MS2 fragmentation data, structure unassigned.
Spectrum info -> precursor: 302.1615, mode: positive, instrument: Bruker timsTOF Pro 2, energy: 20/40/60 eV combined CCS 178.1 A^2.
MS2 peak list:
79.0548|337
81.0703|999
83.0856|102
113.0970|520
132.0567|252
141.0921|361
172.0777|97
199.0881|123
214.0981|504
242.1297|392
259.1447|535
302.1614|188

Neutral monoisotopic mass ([M+H]+): 302.1615 - 1.0073 = 301.1542 Da
A 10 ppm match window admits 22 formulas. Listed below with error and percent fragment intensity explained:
C15H19N5O2 +1.2 ppm, 100%
C12H20FN5O3 -2.6 ppm, 88%
C13H24N3O3P -4.3 ppm, 80%
C10H19F4N5O +5.5 ppm, 81%
C15H19N5O2 was retained as the molecular formula: +1.2 ppm, RDBE 9, best fragment agreement.
What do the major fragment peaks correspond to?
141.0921 C8H13O2+, loss of C7H7N5
113.0970 C7H13O+, loss of C8H7N5O
83.0856 C6H11+, loss of C9H9N5O2
81.0703 C6H9+, loss of C9H11N5O2
79.0548 C6H7+, loss of C9H13N5O2
Which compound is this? 1-(2-methoxyethyl)-N-[4-(1H-1,2,3,4-tetrazol-5-yl)phenyl]cyclobutane-1-carboxamide, C15H19N5O2, SMILES COCCC1(C(=O)Nc2ccc(-c3nnn[nH]3)cc2)CCC1.
